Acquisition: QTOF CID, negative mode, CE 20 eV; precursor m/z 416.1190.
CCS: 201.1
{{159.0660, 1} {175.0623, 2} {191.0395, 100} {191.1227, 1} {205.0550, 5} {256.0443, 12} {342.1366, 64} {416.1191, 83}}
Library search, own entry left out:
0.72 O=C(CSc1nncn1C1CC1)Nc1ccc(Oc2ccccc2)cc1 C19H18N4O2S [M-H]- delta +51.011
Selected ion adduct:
[M-H]-
Exact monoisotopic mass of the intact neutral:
417.1259
Composition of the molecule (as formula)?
C22H19N5O2S
Deduce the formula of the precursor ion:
C22H18N5O2S-
Determine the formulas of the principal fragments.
256.0443 C14H10NO2S-; 205.0550 C9H9N4S-; 191.0395 C8H7N4S-
Identified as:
2-{[4-methyl-5-(pyridin-4-yl)-4H-1,2,4-triazol-3-yl]sulfanyl}-N-(4-phenoxyphenyl)acetamide
Give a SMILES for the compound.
Cn1c(SCC(=O)Nc2ccc(Oc3ccccc3)cc2)nnc1-c1ccncc1
